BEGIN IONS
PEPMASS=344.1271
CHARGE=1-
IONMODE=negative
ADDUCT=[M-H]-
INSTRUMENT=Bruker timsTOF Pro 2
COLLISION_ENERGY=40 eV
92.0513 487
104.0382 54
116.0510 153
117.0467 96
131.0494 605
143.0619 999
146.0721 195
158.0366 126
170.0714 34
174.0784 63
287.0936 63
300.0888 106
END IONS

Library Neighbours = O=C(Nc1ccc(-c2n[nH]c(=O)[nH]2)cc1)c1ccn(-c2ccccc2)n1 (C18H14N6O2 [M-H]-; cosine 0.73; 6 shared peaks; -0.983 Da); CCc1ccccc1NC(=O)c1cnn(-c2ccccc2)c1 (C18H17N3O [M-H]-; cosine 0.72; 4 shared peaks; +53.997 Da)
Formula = C18H15N7O
Fragments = 174.0784 C8H8N5-, 143.0619 C9H7N2-, 92.0513 C6H6N-
Smiles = Cn1nnnc1-c1cccc(NC(=O)c2cnn(-c3ccccc3)c2)c1
